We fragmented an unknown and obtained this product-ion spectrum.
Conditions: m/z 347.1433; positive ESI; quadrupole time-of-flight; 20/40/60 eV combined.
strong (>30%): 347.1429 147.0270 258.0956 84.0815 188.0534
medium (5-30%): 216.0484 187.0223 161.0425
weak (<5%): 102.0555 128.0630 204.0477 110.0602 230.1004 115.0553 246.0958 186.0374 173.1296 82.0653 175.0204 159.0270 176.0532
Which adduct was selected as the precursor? [M+H]+. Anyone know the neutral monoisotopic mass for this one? 346.1351. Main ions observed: 258.0956 C15H16NOS+, 216.0484 C12H10NOS+, 188.0534 C11H10NS+, 147.0270 C9H7S+, 84.0815 C5H10N+. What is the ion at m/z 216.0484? C12H10NOS+. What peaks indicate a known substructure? 84.0815 = tetrahydropyridinium (piperidine type). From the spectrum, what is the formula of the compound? C18H22N2O3S. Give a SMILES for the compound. CN(CC(=O)O)C1CCN(C(=O)Cc2csc3ccccc23)CC1.
